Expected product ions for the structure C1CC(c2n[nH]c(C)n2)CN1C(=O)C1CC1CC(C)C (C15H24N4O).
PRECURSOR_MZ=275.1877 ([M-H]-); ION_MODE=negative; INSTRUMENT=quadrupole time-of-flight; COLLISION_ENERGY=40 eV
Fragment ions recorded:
strong (>30%): 108.0567 122.0722 151.0985
medium (5-30%): 149.0828 275.1884
weak (<5%): 121.0639 166.1236
